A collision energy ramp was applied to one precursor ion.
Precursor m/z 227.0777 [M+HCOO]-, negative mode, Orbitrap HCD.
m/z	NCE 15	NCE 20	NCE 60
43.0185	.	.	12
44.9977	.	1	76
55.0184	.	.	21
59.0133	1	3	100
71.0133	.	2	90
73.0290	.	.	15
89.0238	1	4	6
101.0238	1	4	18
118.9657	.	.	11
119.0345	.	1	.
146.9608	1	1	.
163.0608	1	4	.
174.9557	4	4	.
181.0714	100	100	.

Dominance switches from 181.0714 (C6H13O6-) to 59.0133 (C2H3O2-) across the collision energy range.
Formula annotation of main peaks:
181.0714 C6H13O6-, 101.0238 C4H5O3-, 73.0290 C3H5O2-, 71.0133 C3H3O2-, 59.0133 C2H3O2-, 55.0184 C3H3O-, 43.0185 C2H3O-
Molecular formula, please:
C6H14O6
Natural-product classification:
Carbohydrates / Saccharides / Monosaccharides
Annotation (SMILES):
OCC(O)C(O)C(O)C(O)CO
